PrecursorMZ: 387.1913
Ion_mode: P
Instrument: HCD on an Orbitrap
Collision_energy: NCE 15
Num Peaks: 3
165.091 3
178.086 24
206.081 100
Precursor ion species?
[M+H]+
Neutral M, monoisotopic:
386.1842
What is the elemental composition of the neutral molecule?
C21H26N2O5
2D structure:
COc1cc(CNC(=O)C2CCCCN2C(=O)c2ccco2)ccc1OCC
